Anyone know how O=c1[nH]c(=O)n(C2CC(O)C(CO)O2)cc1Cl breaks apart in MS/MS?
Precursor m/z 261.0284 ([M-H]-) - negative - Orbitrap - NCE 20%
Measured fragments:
Product m/z,rel. int.
261.0271,100
170.9962,75
41.9981,48
144.9806,26
127.9904,8
218.0217,4
213.0066,3
65.9981,2
